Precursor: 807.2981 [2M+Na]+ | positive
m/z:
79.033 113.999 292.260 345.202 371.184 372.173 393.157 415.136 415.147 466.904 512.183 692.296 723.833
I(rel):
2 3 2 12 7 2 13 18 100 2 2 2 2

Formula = C20H22F2N2O4
Smiles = COCC1CN(C(=O)NCc2ccc(Oc3ccccc3F)c(F)c2)CCO1
Name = N-{[3-fluoro-4-(2-fluorophenoxy)phenyl]methyl}-2-(methoxymethyl)morpholine-4-carboxamide
Instrument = Bruker timsTOF Pro 2
Collision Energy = 40 eV
Ccs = 262.0
